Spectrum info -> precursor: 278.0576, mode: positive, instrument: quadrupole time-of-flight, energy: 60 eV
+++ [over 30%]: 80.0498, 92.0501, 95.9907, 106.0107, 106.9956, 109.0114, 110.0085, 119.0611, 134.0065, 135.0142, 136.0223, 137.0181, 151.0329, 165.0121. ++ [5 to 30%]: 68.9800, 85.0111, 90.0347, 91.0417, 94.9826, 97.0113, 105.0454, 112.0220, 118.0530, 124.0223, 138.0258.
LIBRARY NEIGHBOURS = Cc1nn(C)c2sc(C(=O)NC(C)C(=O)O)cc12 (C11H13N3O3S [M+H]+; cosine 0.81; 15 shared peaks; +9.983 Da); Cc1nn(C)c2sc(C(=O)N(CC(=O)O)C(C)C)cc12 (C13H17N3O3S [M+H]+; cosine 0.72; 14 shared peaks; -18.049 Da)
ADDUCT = [M+H]+
CANDIDATE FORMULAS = C10H10F3N3OS (+2.4 ppm), C7H18Cl2N3O2P (-3.8 ppm), C8H17Cl2NO5 (+7.0 ppm), C11H11F3NO2P (+8.6 ppm); 46 CHNOPSFCl formulas within 10 ppm
FORMULA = C10H10F3N3OS
FRAGMENTS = 165.0121 C7H5N2OS+; 151.0329 C7H7N2S+; 106.0107 C3H2F2NO+; 90.0347 C3H5FNO+
SMILES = Cc1nn(C)c2sc(C(=O)NCC(F)(F)F)cc12
NAME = 1,3-dimethyl-N-(2,2,2-trifluoroethyl)-1H-thieno[2,3-c]pyrazole-5-carboxamide
